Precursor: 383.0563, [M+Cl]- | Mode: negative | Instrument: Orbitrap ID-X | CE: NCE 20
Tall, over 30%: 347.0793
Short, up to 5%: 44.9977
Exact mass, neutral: 348.0868
So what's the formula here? C13H15F3N4O2S
Main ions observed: 347.0793 C13H14F3N4O2S-
2D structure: c1(S(=O)(=O)NCCCc2ccccn2)cc(C(F)(F)F)nn1C
